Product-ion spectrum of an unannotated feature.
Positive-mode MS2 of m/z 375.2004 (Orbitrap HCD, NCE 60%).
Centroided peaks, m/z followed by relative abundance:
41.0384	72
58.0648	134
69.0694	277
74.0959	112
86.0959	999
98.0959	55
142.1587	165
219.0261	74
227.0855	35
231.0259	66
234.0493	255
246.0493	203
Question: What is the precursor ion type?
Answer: [M+H]+
Question: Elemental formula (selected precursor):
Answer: C20H28FN4S+
Question: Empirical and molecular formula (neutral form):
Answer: C20H27FN4S
Question: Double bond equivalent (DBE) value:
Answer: 9
Question: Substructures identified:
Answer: tertiary amine, aniline nitrogen, nitrile, thioether, benzene ring, pyridine, aryl fluoride
Question: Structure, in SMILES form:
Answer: CCN(CC)CCCC(C)Nc1c(C#N)c(SC)nc2ccc(F)cc12
